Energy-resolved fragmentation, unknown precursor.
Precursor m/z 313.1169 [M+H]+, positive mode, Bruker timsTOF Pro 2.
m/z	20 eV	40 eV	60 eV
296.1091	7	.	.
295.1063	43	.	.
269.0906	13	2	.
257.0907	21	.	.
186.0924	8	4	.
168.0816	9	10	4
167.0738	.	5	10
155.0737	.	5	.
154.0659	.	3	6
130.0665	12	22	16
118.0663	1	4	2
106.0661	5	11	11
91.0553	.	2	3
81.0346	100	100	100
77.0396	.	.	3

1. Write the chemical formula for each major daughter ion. 295.1063 C15H14F3N2O+
2. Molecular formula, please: C15H15F3N2O2
3. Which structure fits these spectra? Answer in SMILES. c1ccoc1CN(CC(=O)NCC(F)(F)F)c1ccccc1
4. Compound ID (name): 2-{[(furan-2-yl)methyl](phenyl)amino}-N-(2,2,2-trifluoroethyl)acetamide
